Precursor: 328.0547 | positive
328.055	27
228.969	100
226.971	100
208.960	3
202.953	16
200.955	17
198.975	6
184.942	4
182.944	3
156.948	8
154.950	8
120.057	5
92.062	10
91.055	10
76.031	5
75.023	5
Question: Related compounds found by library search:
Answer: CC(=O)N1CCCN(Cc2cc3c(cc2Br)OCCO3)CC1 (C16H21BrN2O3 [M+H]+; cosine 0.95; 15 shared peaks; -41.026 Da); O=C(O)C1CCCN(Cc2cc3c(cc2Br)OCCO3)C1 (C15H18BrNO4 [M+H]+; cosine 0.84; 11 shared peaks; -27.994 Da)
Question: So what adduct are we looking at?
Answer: [M+H]+
Question: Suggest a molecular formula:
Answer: C14H18BrNO3
Question: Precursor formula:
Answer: C14H19BrNO3+
Question: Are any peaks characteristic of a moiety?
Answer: 91.055 = benzyl/tropylium
Question: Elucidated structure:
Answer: OC1CCN(Cc2cc3c(cc2Br)OCCO3)CC1
Question: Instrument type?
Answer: Bruker timsTOF Pro 2
Question: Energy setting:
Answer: 20/40/60 eV combined
Question: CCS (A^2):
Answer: 163.6
